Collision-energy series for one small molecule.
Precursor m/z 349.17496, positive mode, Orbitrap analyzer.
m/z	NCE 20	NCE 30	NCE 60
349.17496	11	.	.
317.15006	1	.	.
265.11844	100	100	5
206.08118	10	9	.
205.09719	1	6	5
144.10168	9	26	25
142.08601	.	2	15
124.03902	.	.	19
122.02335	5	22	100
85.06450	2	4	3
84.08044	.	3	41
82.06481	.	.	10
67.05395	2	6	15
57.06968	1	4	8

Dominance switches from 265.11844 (C13H17N2O4+) to 122.02335 (C6H4NO2+) across the collision energy range.
{"adduct": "[M+H]+", "fragments": "265.11844 C13H17N2O4+, 206.08118 C11H12NO3+, 144.10168 C7H14NO2+, 142.08601 C7H12NO2+, 124.03902 C6H6NO2+, 122.02335 C6H4NO2+, 84.08044 C5H10N+, 82.06481 C5H8N+", "formula": "C18H24N2O5", "smiles": "COC(=O)C1CCCCN1C(=O)c1ccc(OC2CCOCC2)nc1"}
